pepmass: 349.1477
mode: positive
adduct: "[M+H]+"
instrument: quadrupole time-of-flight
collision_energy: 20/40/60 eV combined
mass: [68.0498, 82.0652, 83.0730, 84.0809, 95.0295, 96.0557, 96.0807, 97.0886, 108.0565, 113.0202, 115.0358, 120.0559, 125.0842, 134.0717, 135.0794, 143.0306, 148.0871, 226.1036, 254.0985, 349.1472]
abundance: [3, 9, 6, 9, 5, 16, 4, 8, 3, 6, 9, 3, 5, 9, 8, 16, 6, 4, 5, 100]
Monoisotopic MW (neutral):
348.1398
Molecular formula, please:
C17H18F2N4O2
Which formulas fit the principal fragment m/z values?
143.0306 C7H5F2O+; 134.0717 C7H8N3+; 115.0358 C6H5F2+; 113.0202 C6H3F2+; 97.0886 C6H11N+; 96.0557 C4H6N3+; 84.0809 C5H10N+; 82.0652 C5H8N+
The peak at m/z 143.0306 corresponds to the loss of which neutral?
C10H14N4O
Which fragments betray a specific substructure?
84.0809 = tetrahydropyridinium (piperidine type)
What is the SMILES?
O=C(COc1ccc(F)cc1F)N1CCC(Nc2cccnn2)CC1
